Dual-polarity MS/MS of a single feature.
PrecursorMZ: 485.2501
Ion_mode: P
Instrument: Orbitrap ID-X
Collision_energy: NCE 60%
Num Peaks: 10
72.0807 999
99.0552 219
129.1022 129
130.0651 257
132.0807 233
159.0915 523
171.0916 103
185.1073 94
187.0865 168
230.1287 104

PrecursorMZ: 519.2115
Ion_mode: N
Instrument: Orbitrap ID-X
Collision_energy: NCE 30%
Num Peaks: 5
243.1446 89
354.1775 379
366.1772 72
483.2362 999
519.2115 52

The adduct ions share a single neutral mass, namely 484.2428 from 485.2501 as [M+H]+, 484.2421 from 519.2115 as [M+Cl]-.
Predicted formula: C24H32N6O5. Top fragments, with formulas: from the [M+H]+ precursor, 159.0915 C10H11N2+; 132.0807 C9H10N+; 130.0651 C9H8N+; 72.0807 C4H10N+. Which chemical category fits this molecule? Organic acids and derivatives > Carboxylic acids and derivatives. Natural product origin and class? Amino acids and Peptides / Oligopeptides. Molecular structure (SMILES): CC1NC(=O)C(Cc2c[nH]c3ccccc23)NC(=O)C(C)NC(=O)C(C(C)C)NC(=O)CNC1=O. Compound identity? Segetalin b. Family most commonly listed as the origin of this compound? Caryophyllaceae.
